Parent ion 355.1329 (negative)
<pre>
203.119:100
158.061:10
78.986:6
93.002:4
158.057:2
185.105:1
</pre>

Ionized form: [M+HCOO]-. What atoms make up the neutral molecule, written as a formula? C15H22N2O3S. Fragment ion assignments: 203.119 C12H15N2O-, 158.061 C10H8NO-, 93.002 C2H5O2S-, 78.986 CH3O2S-. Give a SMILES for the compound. O=C(NCCS(C)(=O)=O)NC(c1ccccc1)C1CCC1. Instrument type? Bruker timsTOF Pro 2. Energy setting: 40 eV. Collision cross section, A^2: 184.5.
